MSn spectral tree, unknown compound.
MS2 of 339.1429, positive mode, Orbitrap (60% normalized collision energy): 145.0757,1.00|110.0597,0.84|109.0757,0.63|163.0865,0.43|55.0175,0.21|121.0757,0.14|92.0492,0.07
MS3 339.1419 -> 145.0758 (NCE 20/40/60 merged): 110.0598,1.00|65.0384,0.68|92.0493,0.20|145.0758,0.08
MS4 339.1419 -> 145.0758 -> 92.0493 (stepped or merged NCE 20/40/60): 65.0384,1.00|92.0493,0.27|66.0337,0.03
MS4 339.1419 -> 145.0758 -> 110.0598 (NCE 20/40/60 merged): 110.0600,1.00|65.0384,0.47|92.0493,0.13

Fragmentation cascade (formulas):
C16H18F3N4O+ -(C7H9F3N2O)-> C9H9N2+ -(C3H3N)-> C6H6N+
Q: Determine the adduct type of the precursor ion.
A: [M+H]+
Q: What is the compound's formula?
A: C16H17F3N4O
Q: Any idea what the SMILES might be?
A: Cc1ccnc(NC(=O)CCn2nc(C(F)(F)F)cc2C2CC2)c1
Q: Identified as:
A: 3-[5-cyclopropyl-3-(trifluoromethyl)-1H-pyrazol-1-yl]-N-(4-methyl-2-pyridinyl)propanamide
